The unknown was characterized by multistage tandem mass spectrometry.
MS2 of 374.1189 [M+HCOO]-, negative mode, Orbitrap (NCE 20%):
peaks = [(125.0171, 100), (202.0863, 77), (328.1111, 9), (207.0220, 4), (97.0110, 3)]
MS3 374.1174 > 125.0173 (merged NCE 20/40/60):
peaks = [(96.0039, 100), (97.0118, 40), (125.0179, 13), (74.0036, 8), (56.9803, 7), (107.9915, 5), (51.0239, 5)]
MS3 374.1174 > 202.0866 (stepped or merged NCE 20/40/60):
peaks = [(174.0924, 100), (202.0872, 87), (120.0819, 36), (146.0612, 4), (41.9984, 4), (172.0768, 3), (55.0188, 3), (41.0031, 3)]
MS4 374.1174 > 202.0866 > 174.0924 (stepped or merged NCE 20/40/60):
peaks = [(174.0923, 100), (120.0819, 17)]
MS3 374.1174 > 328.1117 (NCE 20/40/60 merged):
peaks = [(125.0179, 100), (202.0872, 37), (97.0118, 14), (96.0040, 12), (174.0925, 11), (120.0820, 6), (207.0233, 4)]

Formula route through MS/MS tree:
C18H20N3O4S- -(C13H15NO4)-> C5H5N2S-
C18H20N3O4S- -(CH2O2)-> C17H18N3O2S-
{"formula": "C17H19N3O2S", "smiles": "Cc1ccc(NC(=O)CCC(=O)NN=Cc2cccs2)cc1C"}
